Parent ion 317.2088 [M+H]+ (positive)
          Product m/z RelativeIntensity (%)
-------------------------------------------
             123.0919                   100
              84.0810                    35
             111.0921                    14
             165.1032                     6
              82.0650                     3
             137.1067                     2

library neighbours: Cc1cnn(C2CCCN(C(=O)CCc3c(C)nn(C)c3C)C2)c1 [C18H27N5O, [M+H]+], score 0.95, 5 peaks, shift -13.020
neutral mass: 316.2012
candidate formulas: C16H24N6O (+1.2 ppm), C11H24F4N6 (+5.3 ppm), C15H28N2O5 (+5.4 ppm), C10H26F2N6O3 (-6.1 ppm), C16H29FN2OS (+9.7 ppm); 17 CHNOPSFCl formulas within 10 ppm
formula: C16H24N6O
groups: amide, piperidine, pyrazole
name: 1-[3-(1H-1,2,4-triazol-1-yl)piperidin-1-yl]-3-(1,3,5-trimethyl-1H-pyrazol-4-yl)propan-1-one
smiles: Cc1nn(C)c(C)c1CCC(=O)N1CCCC(n2cncn2)C1
instrument: Bruker timsTOF Pro 2
collision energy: 60 eV
ccs: 164.6
